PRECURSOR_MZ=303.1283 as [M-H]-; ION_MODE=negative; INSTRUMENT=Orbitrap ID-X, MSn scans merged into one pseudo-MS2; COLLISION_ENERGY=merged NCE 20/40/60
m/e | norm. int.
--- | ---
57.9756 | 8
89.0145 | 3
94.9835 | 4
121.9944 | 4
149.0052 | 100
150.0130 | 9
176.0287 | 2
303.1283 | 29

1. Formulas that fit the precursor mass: C15H20N4OS (-0.7 ppm), C16H26Cl2O (-1.6 ppm), C10H23F2N2O4P (-2.5 ppm), C12H18F2N4O3 (+2.9 ppm), C11H23ClF2N2O3 (-3.1 ppm); 17 CHNOPSFCl formulas within 5 ppm
2. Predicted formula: C15H20N4OS
3. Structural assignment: c1cc2sc(NC3CCN(C4CCOCC4)C3)nc2cn1
4. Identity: 1-(oxan-4-yl)-N-{[1,3]thiazolo[4,5-c]pyridin-2-yl}pyrrolidin-3-amine
